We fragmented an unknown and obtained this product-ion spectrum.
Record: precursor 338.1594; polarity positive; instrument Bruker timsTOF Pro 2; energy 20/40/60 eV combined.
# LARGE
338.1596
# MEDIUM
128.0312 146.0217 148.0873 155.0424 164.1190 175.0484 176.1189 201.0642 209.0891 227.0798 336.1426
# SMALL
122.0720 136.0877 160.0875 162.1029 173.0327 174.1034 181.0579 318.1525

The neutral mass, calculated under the [M+H]+ assumption, is 338.1594 - 1.0073 = 337.1521 Da.
My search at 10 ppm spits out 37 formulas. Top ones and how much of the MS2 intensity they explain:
C11H24FN7S2 +0.8 ppm, 66%
C13H19F4N5O -1.3 ppm, 67%
C16H18F3N5 +2.1 ppm, 94%
C10H20FN7O5 +3.3 ppm, 59%
C13H22F3N5S -7.9 ppm, 67%
C16H18F3N5 is favoured by the fragmentation data (+2.1 ppm; RDBE 9).
Major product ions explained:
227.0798 C11H10F3N2+, loss of C5H9N3
209.0891 C11H11F2N2+, loss of C5H8FN3
176.1189 C10H14N3+, loss of C6H5F3N2
175.0484 C7H6F3N2+, loss of C9H13N3
155.0424 C7H5F2N2+, loss of C9H14FN3
Likely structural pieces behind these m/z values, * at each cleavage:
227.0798 *C1CCN(c2cccc(C(F)(F)F)n2)CC1
176.1189 *CCC(CC*)c1n[nH]c(C2CC2)n1
On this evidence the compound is 2-[4-(5-cyclopropyl-1H-1,2,4-triazol-3-yl)piperidin-1-yl]-6-(trifluoromethyl)pyridine (C16H18F3N5), SMILES FC(F)(F)c1cccc(N2CCC(c3n[nH]c(C4CC4)n3)CC2)n1.
